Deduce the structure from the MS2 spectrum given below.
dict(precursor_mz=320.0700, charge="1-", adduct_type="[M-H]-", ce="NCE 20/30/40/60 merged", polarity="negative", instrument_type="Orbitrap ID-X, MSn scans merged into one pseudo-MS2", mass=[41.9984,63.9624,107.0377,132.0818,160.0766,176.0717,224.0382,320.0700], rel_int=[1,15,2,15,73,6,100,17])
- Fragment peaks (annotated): 224.0382 C10H10NO3S-, 160.0766 C10H10NO-, 132.0818 C9H10N-, 63.9624 O2S-
- Formula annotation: C14H15N3O4S
- Ring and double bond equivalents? 9
- Contained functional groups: lactam, sulfonamide, benzene ring
- Any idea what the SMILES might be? Cc1cc(NS(=O)(=O)c2ccc(N3CCCC3=O)cc2)no1
- Compound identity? N-(5-methyl-1,2-oxazol-3-yl)-4-(2-oxopyrrolidin-1-yl)benzenesulfonamide
